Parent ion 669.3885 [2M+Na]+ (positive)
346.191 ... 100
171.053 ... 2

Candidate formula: C20H25N3O. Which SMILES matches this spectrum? Cc1cccc(CNC(=O)N2CC(C)(C)CC2c2ccccc2)n1. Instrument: Bruker timsTOF Pro 2. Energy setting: 20/40/60 eV combined. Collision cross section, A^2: 259.9.
